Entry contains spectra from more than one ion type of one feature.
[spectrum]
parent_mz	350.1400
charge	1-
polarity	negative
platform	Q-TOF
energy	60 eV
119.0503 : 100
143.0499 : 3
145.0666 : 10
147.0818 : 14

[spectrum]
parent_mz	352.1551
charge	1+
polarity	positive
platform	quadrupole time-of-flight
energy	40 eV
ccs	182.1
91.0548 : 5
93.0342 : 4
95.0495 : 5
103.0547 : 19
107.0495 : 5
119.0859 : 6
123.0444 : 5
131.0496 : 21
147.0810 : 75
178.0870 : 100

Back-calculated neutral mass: 351.1473 from 350.1400 as [M-H]-; 351.1478 from 352.1551 as [M+H]+.
FORMULA	C21H21NO4
FRAGMENTS	from the [M+H]+ precursor, 178.0870 C10H12NO2+; 147.0810 C10H11O+; 131.0496 C9H7O+; 119.0859 C9H11+; 103.0547 C8H7+
SMILES	O=C(NC1(c2ccc3c(c2)OCO3)CC1)C1CCCc2c(O)cccc21
NAME	N-[1-(1,3-dioxaindan-5-yl)cyclopropyl]-5-hydroxy-1,2,3,4-tetrahydronaphthalene-1-carboxamide
